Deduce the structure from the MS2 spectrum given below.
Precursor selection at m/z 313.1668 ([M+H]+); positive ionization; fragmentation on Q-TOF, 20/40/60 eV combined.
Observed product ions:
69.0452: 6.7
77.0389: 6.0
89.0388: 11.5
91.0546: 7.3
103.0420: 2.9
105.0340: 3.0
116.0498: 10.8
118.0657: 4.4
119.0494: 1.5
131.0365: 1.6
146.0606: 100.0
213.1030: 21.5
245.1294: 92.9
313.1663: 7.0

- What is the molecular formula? C17H20N4O2
- Structure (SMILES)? COc1cc(CN2CC(OC)CC2c2ncc[nH]2)ccc1C#N
- State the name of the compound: 4-{[(4R)-2-(1H-imidazol-2-yl)-4-methoxypyrrolidin-1-yl]methyl}-2-methoxybenzonitrile
